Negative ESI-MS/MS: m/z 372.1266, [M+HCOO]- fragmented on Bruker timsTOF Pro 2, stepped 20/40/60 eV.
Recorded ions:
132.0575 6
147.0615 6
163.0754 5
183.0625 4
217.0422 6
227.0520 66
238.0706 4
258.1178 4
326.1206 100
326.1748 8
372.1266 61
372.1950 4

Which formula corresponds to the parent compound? C16H19F2NO4
Present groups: amide; alcohol; benzene ring; piperidine
What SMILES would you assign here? O=C(C1CC1c1ccc(OC(F)F)cc1)N1CC(O)CC(O)C1
